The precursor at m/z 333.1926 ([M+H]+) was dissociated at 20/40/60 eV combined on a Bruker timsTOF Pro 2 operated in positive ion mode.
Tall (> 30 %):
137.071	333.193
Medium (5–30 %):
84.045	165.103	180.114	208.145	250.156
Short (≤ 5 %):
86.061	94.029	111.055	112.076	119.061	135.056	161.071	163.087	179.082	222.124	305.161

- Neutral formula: C17H24N4O3
- From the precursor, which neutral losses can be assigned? C2H4 (ethylene) to 305.161
- Structure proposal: CCOc1cccc(N2CCN(C(=O)CC3CCC(=O)N3)CC2)n1
